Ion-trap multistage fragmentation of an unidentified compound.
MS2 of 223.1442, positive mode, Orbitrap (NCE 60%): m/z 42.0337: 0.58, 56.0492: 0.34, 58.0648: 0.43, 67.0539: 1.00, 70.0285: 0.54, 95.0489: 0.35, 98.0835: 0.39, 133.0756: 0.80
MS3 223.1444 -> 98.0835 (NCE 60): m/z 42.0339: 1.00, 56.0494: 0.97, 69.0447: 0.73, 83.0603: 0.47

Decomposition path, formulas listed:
C12H19N2O2+ -(C7H9O2)-> C5H10N2+
{"adduct": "[M+H-H2O]+", "formula": "C12H20N2O3", "smiles": "CN1CCN(C(=O)C2C(C(=O)O)C2(C)C)CC1"}
